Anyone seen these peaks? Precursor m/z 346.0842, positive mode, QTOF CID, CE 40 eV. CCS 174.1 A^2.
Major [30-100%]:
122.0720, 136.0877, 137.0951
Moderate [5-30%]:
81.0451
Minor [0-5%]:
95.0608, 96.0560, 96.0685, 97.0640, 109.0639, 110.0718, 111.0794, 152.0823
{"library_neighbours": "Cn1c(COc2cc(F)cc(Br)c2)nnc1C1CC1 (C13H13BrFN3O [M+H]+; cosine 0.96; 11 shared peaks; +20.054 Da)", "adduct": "[M+H]+", "candidate_formulas": "C11H22Cl2N3O3P (-1.9 ppm), C16H12FN3O5 (+2.4 ppm), C14H14F3N3O2S (+3.0 ppm), C11H16Cl2F3N5 (+10.0 ppm); 95 CHNOPSFCl formulas within 10 ppm", "formula": "C14H14F3N3O2S", "fragments": "110.0718 C5H8N3+; 81.0451 C4H5N2+", "groups": "sulfone, benzene ring, trifluoromethyl", "smiles": "Cn1c(CS(=O)(=O)c2cccc(C(F)(F)F)c2)nnc1C1CC1"}
